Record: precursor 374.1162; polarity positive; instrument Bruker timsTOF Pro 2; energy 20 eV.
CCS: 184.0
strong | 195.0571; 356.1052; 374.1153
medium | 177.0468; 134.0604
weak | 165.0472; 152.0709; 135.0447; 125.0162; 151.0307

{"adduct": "[M+H]+", "neutral_losses": "H2O (water) to 356.1052", "formula": "C20H20ClNO4", "groups": "carboxylic acid; amide; benzene ring; aryl chloride", "smiles": "O=C(O)c1cccc(CNC(=O)C2(c3cccc(Cl)c3)CCOCC2)c1"}
